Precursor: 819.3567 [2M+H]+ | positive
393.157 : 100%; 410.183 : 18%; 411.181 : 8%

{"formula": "C21H23N5O4", "fragments": "410.183 C21H24N5O4+", "instrument": "Bruker timsTOF Pro 2", "collision_energy": "40 eV", "ccs": "261.4"}
